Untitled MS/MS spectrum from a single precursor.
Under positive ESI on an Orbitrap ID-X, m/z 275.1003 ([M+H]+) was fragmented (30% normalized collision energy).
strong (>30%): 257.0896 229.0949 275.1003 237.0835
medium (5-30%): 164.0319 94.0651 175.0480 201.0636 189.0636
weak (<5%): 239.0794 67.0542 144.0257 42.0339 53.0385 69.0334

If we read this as [M+H]+, the neutral should be 275.1003 - 1.0073 = 274.0930 Da.
Tolerance 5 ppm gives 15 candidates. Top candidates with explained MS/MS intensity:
C7H19N2O7P +0.1 ppm, 80%
C12H13F3N2O2 +0.4 ppm, 86%
C8H19ClN2O6 -0.5 ppm, 67%
C10H10N8O2 +1.3 ppm, 85%
C10H18N4OS2 +3.0 ppm, 57%
The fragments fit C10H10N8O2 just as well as C12H13F3N2O2, but the true formula is C12H13F3N2O2 (+0.4 ppm, RDBE 6).
The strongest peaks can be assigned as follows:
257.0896 C12H12F3N2O+, loss of water (H2O)
237.0835 C12H11F2N2O+, loss of FH3O
229.0949 C11H12F3N2+, loss of formic acid (or H2O + CO) (CH2O2)
175.0480 C7H6F3N2+, loss of C5H8O2
94.0651 C6H8N+, loss of C6H6F3NO2
Possible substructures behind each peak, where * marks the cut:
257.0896 *C(=O)C1CCCN(c2ncccc2C(F)(F)F)C1
229.0949 *C1CCCN(c2ncccc2C(F)(F)F)C1
Conclusion: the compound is O=C(O)C1CCCN(c2ncccc2C(F)(F)F)C1, formula C12H13F3N2O2.
